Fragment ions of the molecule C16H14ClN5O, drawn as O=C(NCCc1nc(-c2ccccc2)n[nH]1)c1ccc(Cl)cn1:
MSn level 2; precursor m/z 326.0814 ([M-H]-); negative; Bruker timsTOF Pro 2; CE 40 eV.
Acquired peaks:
{"peak_mz": [115.042, 130.066, 158.072, 170.072, 213.078, 326.083], "intensity": [76, 23, 999, 93, 115, 26]}
